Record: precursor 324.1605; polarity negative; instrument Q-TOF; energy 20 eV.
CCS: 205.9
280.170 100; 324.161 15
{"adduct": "[M-H]-", "formula": "C20H23NO3", "precursor_ion": "C20H22NO3-", "fragments": "280.170 C19H22NO-", "rdbe": "10", "groups": "carboxylic acid; tertiary amine; benzene ring; piperidine; furan", "smiles": "O=C(O)c1ccc(CN2CCC3(CCc4ccccc4C3)CC2)o1"}
